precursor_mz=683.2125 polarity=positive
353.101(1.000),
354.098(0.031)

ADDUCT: [2M+Na]+
FORMULA: C19H14N4O2
INSTRUMENT: Bruker timsTOF Pro 2
COLLISION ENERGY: 20/40/60 eV combined
CCS: 235.7
